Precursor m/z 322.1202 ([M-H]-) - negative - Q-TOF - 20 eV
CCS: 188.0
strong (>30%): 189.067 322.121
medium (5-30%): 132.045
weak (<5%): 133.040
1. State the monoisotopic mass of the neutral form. 323.1270
2. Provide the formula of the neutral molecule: C18H17N3O3
3. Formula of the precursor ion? C18H16N3O3-
4. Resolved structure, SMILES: CCC(=O)Nc1ccc(NC(=O)c2cc3nc(C)ccc3o2)cc1
